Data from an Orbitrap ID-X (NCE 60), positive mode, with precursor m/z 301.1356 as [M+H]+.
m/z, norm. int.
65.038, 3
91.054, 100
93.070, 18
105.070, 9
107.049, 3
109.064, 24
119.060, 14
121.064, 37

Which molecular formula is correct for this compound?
C17H20N2OS
Compound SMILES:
c1ccc(OC)c(CNC(=S)NCCc2ccccc2)c1
Known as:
Thiourea, 1-(2-methoxybenzyl)-3-phenethyl-
